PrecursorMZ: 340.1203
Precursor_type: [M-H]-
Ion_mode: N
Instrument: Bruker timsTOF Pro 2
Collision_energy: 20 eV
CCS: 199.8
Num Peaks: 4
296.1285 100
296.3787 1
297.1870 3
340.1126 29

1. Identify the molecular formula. C19H19NO5
2. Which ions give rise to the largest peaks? 296.1285 C18H18NO3-
3. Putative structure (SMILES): O=C(O)CC1COCCN1C(=O)c1ccc(Oc2ccccc2)cc1
4. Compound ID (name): 2-[4-(4-phenoxybenzoyl)morpholin-3-yl]acetic acid
